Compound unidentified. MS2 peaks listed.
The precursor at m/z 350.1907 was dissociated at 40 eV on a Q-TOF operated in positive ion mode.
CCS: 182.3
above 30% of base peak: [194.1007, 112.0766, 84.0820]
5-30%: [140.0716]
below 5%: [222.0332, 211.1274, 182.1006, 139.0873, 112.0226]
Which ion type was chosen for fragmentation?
[M+H]+
Formula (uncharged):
C18H27N3O2S
Tentative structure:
O=C(CN1CCCCC1=O)NCCc1nc(C2CCCCC2)cs1
